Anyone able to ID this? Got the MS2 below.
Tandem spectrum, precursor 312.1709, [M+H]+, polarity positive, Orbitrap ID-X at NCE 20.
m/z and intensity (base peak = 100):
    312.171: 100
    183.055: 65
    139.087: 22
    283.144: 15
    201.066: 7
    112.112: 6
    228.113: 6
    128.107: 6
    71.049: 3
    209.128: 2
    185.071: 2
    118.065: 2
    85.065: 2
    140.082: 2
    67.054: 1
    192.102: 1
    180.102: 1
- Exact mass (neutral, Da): 311.1634
- Annotated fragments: 283.144 C17H19N2O2+; 201.066 C11H9N2O2+; 183.055 C11H7N2O+
- Composition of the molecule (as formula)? C18H21N3O2
- Which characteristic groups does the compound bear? amide; benzene ring; pyrimidine
- Give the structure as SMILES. c1(-c2ccccc2)ncc(C(=O)N(CC)CC2CCCO2)cn1
